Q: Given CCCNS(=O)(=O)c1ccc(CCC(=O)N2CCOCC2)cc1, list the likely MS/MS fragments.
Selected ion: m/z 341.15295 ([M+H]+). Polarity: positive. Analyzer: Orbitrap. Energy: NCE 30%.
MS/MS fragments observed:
58.06521 | 6
70.06521 | 6
86.06020 | 18
88.07584 | 100
114.05530 | 9
133.06526 | 14
176.10785 | 8
218.11893 | 22
226.09106 | 4
234.11386 | 43
341.15540 | 5
